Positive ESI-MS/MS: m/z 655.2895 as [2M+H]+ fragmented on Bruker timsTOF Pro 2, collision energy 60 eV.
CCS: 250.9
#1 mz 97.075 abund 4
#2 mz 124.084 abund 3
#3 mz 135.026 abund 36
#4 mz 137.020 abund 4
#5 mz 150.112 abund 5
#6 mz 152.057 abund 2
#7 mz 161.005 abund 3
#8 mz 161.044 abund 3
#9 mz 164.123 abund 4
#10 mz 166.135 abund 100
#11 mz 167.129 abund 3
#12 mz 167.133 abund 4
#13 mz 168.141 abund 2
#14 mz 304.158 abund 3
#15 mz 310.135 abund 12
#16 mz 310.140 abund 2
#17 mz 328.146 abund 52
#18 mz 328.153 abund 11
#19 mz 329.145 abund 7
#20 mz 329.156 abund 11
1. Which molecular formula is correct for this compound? C18H21N3OS
2. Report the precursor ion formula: C36H43N6O2S2+
3. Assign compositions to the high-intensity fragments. 328.146 C18H22N3OS+, 166.135 C9H16N3+, 135.026 C8H7S+, 97.075 C5H9N2+
4. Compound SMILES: Cc1cc(C2CCCN(C(=O)C3CSc4ccccc43)C2)n[nH]1
5. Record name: 1-(2,3-dihydro-1-benzothiophene-3-carbonyl)-3-(5-methyl-1H-pyrazol-3-yl)piperidine
